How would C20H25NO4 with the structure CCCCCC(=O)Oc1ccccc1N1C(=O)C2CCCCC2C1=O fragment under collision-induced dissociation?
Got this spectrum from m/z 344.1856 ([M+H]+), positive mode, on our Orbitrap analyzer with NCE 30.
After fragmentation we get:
299.0966 52
246.1124 999 C14H16NO3+
228.1018 113 C14H14NO2+
200.1066 80 C13H14NO+
99.0799 104 C6H11O+
71.0851 227 C5H11+
